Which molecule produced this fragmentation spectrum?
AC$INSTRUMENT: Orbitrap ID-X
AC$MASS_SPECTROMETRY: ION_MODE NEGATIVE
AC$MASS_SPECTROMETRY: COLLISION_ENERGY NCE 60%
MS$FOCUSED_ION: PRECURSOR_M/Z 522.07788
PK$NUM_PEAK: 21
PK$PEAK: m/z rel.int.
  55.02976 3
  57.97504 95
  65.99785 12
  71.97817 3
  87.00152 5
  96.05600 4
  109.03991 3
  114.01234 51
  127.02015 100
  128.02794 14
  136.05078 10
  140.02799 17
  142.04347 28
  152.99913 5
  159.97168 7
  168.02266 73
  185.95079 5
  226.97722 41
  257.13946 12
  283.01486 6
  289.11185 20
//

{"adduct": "[M+HCOO]-", "formula": "C21H21Cl2N5O2S", "smiles": "CC(NC(=O)CSc1nnc(CC(=O)Nc2ccc(Cl)c(Cl)c2)n1C)c1ccccc1"}
